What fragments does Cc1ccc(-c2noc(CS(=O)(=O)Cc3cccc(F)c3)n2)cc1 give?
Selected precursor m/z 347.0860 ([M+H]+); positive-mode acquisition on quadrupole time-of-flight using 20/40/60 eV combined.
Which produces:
- (133.0768 100%)
- (123.0609 3%)
- (109.0453 74%)
- (106.0658 6%)
- (91.0546 18%)
- (83.0291 7%)
CCS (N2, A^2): 172.2
